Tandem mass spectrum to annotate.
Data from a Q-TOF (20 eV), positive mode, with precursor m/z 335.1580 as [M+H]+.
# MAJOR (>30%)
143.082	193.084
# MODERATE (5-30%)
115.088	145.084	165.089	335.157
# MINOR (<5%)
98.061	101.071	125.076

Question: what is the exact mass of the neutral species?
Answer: 334.1504
Question: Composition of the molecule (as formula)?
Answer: C15H21F3N2O3
Question: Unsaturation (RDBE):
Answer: 5
Question: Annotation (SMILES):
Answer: CCN(C(=O)CC1CCC(C(F)(F)F)CC1)C1CC(=O)NC1=O
